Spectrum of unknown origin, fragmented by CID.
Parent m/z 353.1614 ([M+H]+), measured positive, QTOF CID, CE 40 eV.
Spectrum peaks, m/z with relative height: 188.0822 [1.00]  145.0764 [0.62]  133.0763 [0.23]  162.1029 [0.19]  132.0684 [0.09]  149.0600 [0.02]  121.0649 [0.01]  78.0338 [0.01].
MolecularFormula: C19H20N4O3. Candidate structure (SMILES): C(=O)(NCCc1cn2ccccc2n1)NCc1ccc(C(=O)OC)cc1.
